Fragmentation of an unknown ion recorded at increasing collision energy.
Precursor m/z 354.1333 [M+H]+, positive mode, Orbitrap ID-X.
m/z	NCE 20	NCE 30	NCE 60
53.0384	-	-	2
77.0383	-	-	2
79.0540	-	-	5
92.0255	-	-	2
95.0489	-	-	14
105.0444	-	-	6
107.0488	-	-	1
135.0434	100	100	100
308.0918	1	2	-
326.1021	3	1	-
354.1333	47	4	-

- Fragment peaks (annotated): 135.0434 C8H7O2+; 95.0489 C6H7O+
- Identify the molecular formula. C20H19NO5
- So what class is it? Organoheterocyclic compounds > Benzofurans
- Can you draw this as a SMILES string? CCOC(=O)c1oc2cc(NC(=O)c3ccccc3OC)ccc2c1C
